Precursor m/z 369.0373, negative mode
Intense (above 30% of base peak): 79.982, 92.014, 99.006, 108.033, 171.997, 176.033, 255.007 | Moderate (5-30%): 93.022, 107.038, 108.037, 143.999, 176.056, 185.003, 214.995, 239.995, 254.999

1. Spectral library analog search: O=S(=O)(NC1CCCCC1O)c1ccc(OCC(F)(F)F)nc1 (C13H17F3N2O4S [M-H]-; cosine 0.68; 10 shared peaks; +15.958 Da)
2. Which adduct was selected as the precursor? [M-H]-
3. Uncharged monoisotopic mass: 370.0446
4. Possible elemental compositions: C12H13F3N2O6S (-0.2 ppm), C14H11FN2O9 (-0.8 ppm), C10H15F4O8P (+1.4 ppm), C10H20Cl2O10 (+3.3 ppm), C10H17ClF2O10 (-8.8 ppm); 183 CHNOPSFCl formulas within 10 ppm
5. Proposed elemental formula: C12H13F3N2O6S
6. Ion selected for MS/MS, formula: C12H12F3N2O6S-
7. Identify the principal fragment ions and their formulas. 255.007 C9H7N2O5S-; 185.003 C6H5N2O3S-; 176.033 C7H5F3NO-; 107.038 C6H5NO-; 99.006 C2H2F3O-; 93.022 C5H3NO-; 92.014 C5H2NO-; 79.982 H2NO2S-
8. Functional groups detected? carboxylic acid; sulfonamide; pyridine; morpholine; trifluoromethyl
9. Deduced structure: O=C(O)C1CN(S(=O)(=O)c2ccc(OCC(F)(F)F)nc2)CCO1
10. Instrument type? Bruker timsTOF Pro 2
11. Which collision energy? 60 eV
12. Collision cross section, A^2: 174.1
